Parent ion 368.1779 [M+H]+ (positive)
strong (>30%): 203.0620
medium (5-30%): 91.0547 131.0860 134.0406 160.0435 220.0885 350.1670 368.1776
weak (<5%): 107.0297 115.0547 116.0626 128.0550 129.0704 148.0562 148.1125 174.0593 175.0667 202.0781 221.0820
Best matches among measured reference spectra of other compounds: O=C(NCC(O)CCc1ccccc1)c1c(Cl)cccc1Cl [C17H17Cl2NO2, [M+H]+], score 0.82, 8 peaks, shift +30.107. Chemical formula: C21H22FN3O2. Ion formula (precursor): C21H23FN3O2+. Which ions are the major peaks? 203.0620 C11H8FN2O+; 160.0435 C9H5FN2+; 131.0860 C10H11+. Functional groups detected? amide, alcohol, benzene ring, pyrazole, aryl fluoride. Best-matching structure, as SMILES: Cc1cc(C(=O)NC(CCO)Cc2ccccc2)nn1-c1ccc(F)cc1. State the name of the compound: 1-(4-fluorophenyl)-N-(4-hydroxy-1-phenylbutan-2-yl)-5-methyl-1H-pyrazole-3-carboxamide. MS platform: Bruker timsTOF Pro 2. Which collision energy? stepped 20/40/60 eV. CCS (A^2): 189.7.
